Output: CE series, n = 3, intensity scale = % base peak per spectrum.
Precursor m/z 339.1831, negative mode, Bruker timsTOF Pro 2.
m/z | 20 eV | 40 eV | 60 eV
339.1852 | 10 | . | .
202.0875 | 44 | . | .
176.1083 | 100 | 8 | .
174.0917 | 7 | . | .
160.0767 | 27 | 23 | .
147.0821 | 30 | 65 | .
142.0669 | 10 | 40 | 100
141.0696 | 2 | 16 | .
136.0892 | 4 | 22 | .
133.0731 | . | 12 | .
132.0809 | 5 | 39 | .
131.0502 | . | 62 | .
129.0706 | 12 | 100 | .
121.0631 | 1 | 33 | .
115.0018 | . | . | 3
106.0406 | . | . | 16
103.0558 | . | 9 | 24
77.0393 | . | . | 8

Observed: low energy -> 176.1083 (C11H14NO-) base peak; high energy -> 142.0669 (C10H8N-) base peak.
{"adduct": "[M-H]-", "formula": "C19H24N4O2", "smiles": "Cn1cc(NC(=O)NCC2(c3ccccc3)CC(O)C2)c(C2CC2)n1"}
